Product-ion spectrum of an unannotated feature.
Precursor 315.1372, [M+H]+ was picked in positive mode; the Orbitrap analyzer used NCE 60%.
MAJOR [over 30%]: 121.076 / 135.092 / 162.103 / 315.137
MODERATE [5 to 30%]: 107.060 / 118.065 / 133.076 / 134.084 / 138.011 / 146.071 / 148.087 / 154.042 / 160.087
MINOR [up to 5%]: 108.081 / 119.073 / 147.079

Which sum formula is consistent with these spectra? C17H19ClN4
In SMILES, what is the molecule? Clc1cccc(N2CCN(c3ncnc4c3CCC4)CC2)c1
